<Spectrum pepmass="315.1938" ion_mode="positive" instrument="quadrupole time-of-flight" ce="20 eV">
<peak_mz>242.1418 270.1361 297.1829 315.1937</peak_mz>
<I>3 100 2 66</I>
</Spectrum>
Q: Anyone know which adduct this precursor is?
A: [M+H]+
Q: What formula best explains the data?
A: C16H22N6O
Q: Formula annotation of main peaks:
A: 270.1361 C14H16N5O+; 242.1418 C13H16N5+
Q: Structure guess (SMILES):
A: CCNC(=O)C1CCCN(c2ccc(-n3ccc(C)n3)nn2)C1
